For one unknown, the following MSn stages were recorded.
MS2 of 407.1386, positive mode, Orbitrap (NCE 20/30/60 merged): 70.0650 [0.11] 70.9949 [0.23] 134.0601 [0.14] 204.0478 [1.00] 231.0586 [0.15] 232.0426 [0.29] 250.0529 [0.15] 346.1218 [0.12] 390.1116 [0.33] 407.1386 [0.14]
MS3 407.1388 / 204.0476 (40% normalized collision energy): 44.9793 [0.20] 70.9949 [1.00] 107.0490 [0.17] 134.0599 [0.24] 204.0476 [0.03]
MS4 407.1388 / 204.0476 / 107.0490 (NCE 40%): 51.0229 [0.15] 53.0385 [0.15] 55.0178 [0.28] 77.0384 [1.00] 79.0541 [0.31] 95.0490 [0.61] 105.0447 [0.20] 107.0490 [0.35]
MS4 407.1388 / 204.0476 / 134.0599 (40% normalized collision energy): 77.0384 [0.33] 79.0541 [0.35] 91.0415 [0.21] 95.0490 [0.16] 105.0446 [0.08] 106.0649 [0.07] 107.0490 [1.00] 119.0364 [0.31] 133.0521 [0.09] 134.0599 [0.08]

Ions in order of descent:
C18H23N4O5S+, minus C7H13N3O4 gives C11H10NOS+, minus C4H3NS gives C7H7O+
What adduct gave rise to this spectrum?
[M+H]+
What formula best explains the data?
C18H22N4O5S
Can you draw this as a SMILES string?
COc1ccccc1-c1nc(CC(=O)NC(CCCNC(N)=O)C(=O)O)cs1
